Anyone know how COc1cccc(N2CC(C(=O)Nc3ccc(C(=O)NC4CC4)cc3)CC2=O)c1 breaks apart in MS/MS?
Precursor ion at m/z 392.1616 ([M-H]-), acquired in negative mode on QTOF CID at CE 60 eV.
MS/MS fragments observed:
dominant (> 30 %) at m/z 92.051; 145.054; 175.088; 229.099.
intermediate (5–30 %) at m/z 146.061; 147.057; 160.077; 186.093.
Collision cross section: 211.9
